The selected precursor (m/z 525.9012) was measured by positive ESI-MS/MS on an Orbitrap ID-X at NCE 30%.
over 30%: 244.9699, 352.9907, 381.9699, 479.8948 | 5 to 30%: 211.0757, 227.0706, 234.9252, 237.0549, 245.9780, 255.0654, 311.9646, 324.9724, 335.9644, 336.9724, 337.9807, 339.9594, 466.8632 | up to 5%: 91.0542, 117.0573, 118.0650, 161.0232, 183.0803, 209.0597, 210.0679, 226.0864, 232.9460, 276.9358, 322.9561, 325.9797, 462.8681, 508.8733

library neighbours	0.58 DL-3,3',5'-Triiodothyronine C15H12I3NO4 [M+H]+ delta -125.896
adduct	[M+H]+
formula	C15H13I2NO4
fragments	479.8948 C14H12I2NO2+; 381.9699 C15H11IO4+; 352.9907 C14H12INO2+; 255.0654 C15H11O4+; 244.9699 C8H8IN+
class	Carboxylic acids and derivatives / Amino acids, peptides, and analogues
smiles	C(N)(Cc1ccc(Oc2ccc(O)c(I)c2)c(I)c1)C(=O)O
name	3,3'-Diiodo-L-thyronine
main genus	Homo
